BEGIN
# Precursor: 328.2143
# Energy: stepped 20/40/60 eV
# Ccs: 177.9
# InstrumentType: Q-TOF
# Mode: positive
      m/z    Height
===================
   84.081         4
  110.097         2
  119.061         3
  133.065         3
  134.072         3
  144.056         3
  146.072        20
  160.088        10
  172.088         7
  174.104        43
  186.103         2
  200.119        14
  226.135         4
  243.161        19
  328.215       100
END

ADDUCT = [M+H]+
NEUTRAL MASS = 327.2059
PRECURSOR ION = C18H26N5O+
FRAGMENTS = 243.161 C14H19N4+; 174.104 C10H12N3+; 146.072 C8H8N3+
FORMULA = C18H25N5O
RDBE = 9
GROUPS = amide, tertiary amine, benzene ring, imidazole
SMILES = CC(C(=O)NC1CC1)N1CCCN(c2nc3ccccc3[nH]2)CC1
